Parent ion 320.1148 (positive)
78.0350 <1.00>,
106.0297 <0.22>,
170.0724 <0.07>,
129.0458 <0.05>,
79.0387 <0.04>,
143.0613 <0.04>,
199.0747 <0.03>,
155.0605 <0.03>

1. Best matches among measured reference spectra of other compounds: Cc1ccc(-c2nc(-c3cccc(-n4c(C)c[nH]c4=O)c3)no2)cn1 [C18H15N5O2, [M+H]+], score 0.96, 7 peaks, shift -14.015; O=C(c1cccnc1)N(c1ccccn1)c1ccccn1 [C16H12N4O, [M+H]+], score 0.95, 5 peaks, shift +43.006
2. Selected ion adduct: [M+H]+
3. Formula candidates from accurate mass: C10H19F2NO8 (-1.1 ppm), C14H14FN5O3 (-1.7 ppm), C17H13N5O2 (+1.9 ppm), C13H22Cl2F3N (-1.9 ppm); 52 CHNOPSFCl formulas within 10 ppm
4. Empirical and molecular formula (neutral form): C17H13N5O2
5. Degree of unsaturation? 14
6. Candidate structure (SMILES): Cc1c[nH]c(=O)n1-c1cccc(-c2noc(-c3cccnc3)n2)c1
7. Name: 5-methyl-1-{3-[5-(pyridin-3-yl)-1,2,4-oxadiazol-3-yl]phenyl}-2,3-dihydro-1H-imidazol-2-one
8. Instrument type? Bruker timsTOF Pro 2
9. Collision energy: 60 eV
10. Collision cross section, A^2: 182.8
